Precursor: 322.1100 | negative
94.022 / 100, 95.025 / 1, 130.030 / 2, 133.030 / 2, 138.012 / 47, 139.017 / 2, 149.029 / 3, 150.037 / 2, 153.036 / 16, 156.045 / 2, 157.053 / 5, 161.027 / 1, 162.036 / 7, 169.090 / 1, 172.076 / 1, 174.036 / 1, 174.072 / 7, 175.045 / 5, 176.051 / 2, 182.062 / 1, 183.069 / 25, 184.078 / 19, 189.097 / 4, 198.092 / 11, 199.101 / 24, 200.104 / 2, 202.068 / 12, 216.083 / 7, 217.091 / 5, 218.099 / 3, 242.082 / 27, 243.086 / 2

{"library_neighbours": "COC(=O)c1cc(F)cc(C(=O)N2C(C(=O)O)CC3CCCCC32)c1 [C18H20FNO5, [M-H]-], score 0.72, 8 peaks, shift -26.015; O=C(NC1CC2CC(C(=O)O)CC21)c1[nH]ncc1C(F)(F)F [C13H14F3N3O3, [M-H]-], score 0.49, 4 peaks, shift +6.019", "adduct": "[M-H]-", "neutral_mass": "323.1169", "candidate_formulas": "C16H18FNO5 (+1.2 ppm), C11H19ClFN5O3 (+3.8 ppm), C10H20F3NO7 (-5.9 ppm), C9H21N7O2S2 (-7.9 ppm); 50 CHNOPSFCl formulas within 10 ppm", "formula": "C16H18FNO5", "precursor_ion": "C16H17FNO5-", "groups": "carboxylic acid, ester, amide, methoxy, benzene ring, piperidine, aryl fluoride", "smiles": "COC(=O)c1cc(F)cc(C(=O)N2CCCC(C)C2C(=O)O)c1", "instrument": "Bruker timsTOF Pro 2", "collision_energy": "60 eV", "ccs": "175.7"}
